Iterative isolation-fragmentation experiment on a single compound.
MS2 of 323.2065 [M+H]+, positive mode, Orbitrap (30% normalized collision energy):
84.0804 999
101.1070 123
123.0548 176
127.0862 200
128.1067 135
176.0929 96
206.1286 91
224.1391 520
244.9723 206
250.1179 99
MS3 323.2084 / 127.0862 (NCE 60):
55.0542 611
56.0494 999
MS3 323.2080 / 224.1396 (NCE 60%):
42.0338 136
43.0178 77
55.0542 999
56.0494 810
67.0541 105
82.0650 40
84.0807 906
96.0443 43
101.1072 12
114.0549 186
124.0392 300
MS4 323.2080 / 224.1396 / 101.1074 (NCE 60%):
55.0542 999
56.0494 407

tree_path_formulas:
C16H27N4O3+, minus C10H16N2O2 gives C6H11N2O+
C16H27N4O3+, minus C5H9NO gives C11H18N3O2+, minus C6H5NO2 gives C5H13N2+
1. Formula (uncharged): C16H26N4O3
2. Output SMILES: Cc1cc(CC(=O)NC2CCN(C(=O)NC(C)(C)C)CC2)no1
